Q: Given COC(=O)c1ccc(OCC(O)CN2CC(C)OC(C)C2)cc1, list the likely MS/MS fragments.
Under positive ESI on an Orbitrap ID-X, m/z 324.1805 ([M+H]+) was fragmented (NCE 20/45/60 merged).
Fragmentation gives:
Peak m/z:
70.0649, 91.0541, 98.0964, 128.1070, 130.1227, 154.1227, 324.1804
RelativeIntensity:
147, 55, 83, 254, 64, 73, 999
annotation:
C4H8N+, C7H7+, C6H12N+, C7H14NO+, C7H16NO+, C9H16NO+, C17H26NO5+
